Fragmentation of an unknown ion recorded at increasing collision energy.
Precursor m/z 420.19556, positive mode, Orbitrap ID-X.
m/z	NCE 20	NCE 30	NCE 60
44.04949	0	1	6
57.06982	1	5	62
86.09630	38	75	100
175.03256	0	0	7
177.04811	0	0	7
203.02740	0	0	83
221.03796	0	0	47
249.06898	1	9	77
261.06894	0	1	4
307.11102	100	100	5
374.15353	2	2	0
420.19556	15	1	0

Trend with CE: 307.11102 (C15H19N2O3S+) dominant early, 86.09630 (C5H12N+) dominant late.
- State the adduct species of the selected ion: [M+H]+
- Neutral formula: C21H29N3O4S
- Translate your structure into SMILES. CCOC(=O)c1sc2nc3c(cc2c1NC(=O)CNCC(C)C)COC(C)(C)C3
